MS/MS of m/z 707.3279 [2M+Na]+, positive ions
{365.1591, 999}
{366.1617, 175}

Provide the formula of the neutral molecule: C18H22N4O3
What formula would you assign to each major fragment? 365.1591 C18H22N4NaO3+
MS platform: Bruker timsTOF Pro 2
CE: 40 eV
Collision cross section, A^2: 256.0
